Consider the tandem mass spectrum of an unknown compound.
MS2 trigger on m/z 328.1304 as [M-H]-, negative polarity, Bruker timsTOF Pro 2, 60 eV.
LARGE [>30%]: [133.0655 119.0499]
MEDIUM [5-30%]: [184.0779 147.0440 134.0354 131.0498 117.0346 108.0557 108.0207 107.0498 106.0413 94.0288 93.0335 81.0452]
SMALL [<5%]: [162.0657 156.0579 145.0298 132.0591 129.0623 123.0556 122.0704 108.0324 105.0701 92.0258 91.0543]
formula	C17H19N3O4
smiles	CC(C)(C(=O)O)n1cc(NC(=O)C2COc3ccccc3C2)cn1
name	2-[4-(3,4-dihydro-2H-1-benzopyran-3-amido)-1H-pyrazol-1-yl]-2-methylpropanoic acid
